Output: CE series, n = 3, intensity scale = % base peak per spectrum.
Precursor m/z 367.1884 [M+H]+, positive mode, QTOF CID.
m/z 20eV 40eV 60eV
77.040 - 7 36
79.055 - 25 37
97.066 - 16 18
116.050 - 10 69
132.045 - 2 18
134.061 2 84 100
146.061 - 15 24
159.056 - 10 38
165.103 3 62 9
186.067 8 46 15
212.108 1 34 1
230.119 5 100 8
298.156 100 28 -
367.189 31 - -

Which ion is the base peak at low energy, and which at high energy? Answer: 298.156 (C17H20N3O2+) and 134.061 (C8H8NO+), respectively.
fragments	298.156 C17H20N3O2+, 230.119 C14H16NO2+, 212.108 C14H14NO+, 186.067 C10H8N3O+, 165.103 C9H13N2O+, 159.056 C9H7N2O+, 146.061 C9H8NO+, 134.061 C8H8NO+
formula	C19H22N6O2
smiles	O=C(NC1CC(Cn2cccn2)CC1O)c1ccccc1Cn1cncn1
